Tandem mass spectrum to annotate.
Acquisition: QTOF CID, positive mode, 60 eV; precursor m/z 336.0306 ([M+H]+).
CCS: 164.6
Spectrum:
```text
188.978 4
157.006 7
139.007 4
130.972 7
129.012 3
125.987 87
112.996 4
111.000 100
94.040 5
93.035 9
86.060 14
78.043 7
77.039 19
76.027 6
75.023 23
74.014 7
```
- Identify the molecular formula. C12H14ClNO6S
- Proposed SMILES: COc1cc(Cl)ccc1S(=O)(=O)N1CCOCC1C(=O)O
